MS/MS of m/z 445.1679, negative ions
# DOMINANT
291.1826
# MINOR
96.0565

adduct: [M+Cl]-
candidate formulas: C19H30N4O4S (-0.7 ppm), C16H28F2N4O6 (+2.0 ppm), C20H31F4O2P (-3.1 ppm), C12H30F3N6O4P (-8.1 ppm); 97 CHNOPSFCl formulas within 10 ppm
formula: C19H30N4O4S
smiles: Cc1cc(NC(=O)CN2CCCC3(CCOCC3)C2)n(C2CCS(=O)(=O)C2)n1
instrument: Bruker timsTOF Pro 2
collision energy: 40 eV
ccs: 206.2
